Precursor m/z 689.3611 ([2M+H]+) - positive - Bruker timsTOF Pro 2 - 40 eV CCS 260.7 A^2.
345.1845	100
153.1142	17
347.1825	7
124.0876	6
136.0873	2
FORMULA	C19H25ClN4
FRAGMENTS	345.1845 C19H26ClN4+; 153.1142 C7H13N4+; 124.0876 C6H10N3+
GROUPS	secondary amine, benzene ring, aryl chloride
SMILES	Clc1cccc(C(NCc2nnc3n2CCCC3)C2CCCC2)c1
